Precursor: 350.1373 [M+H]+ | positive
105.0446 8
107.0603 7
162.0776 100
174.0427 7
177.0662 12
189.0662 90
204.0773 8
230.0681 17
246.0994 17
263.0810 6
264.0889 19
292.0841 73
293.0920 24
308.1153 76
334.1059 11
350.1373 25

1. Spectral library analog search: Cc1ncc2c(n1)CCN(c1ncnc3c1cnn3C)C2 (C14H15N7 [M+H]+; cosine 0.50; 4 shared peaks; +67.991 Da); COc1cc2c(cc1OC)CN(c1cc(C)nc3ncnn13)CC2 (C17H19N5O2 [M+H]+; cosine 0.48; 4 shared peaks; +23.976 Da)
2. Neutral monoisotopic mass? 349.1287
3. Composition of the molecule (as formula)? C17H15N7O2
4. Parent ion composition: C17H16N7O2+
5. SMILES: COc1cc2ncnc(-n3nc(-c4ccccn4)nc3N)c2cc1OC
6. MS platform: Orbitrap ID-X
7. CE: NCE 45
